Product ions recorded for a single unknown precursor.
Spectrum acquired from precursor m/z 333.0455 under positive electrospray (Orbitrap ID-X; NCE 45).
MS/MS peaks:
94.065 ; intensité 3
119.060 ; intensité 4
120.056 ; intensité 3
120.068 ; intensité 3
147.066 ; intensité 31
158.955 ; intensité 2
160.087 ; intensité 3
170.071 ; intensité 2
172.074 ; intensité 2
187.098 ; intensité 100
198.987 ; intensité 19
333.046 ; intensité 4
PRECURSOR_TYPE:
[M+H]+
Major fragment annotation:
198.987 C7H8BrN2+, 187.098 C10H11N4+, 147.066 C7H7N4+, 120.068 C7H8N2+, 119.060 C7H7N2+
Assign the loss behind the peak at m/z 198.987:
C6H6N4
Which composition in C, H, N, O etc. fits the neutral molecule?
C13H13BrN6
Present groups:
pyrazole, aryl bromide
Structure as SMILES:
Brc1cnn(CC2CN(c3nccn4nccc34)C2)c1
